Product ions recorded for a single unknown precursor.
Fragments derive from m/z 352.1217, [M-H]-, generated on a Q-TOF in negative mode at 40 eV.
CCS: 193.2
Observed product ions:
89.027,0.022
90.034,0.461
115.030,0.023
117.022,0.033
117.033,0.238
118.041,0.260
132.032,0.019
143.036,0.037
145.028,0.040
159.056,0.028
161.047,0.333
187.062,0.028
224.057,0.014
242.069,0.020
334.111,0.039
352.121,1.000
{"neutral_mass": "353.1288", "precursor_ion": "C18H15FN5O2-", "fragments": "161.047 C7H5N4O-, 118.041 C6H4N3-, 117.033 C8H5O-", "formula": "C18H16FN5O2", "rdbe": "13", "groups": "amide, lactam, benzene ring, aryl fluoride", "smiles": "c12cc(C(=O)NC3CCN(Cc4ccc(F)cc4)C3=O)ccc1[nH]nn2"}
